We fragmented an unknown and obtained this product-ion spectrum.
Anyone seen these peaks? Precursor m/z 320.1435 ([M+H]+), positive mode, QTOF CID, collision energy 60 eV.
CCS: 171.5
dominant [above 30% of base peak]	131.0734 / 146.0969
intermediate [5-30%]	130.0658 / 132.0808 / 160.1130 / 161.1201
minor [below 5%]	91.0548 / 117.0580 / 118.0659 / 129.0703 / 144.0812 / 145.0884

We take [M+H]+, so the intact neutral weighs 320.1435 - 1.0073 = 319.1362 Da.
The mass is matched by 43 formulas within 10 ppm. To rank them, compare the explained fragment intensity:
C24H17N +0.4 ppm, 100%
C16H18F5N +0.9 ppm, 100%
C14H15F2N7 +1.6 ppm, 100%
C16H21N3O2S +2.4 ppm, 100%
Explained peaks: C16H21N3O2S ties C24H17N. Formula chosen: C16H21N3O2S (+2.4 ppm, RDBE 8).
Fragment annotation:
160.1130 C11H14N+, loss of C5H8N2O2S
146.0969 C10H12N+, loss of C6H10N2O2S
132.0808 C9H10N+, loss of C7H12N2O2S
131.0734 C9H9N+, loss of C7H13N2O2S
130.0658 C9H8N+, loss of C7H14N2O2S
The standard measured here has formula C16H21N3O2S and structure CCc1cccc2c1N(S(=O)(=O)c1cn(C)c(C)n1)CCC2.
